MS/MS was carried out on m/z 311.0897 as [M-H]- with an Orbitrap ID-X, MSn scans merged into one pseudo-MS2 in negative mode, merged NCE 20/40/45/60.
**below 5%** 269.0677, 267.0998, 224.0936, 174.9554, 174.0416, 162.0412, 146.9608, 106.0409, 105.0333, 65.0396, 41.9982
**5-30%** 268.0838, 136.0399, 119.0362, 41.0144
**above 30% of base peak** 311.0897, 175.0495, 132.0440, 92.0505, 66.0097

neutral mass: 312.0971
formula: C14H12N6O3
rdbe: 12
smiles: Nc1nc(=O)c2nc(CNc3ccc(C(=O)O)cc3)cnc2[nH]1
